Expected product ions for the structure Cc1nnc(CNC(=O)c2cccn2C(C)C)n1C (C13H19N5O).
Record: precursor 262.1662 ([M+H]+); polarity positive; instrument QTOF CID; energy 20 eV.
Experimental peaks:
94.030:66 110.072:26 136.077:999 153.078:213 262.167:460
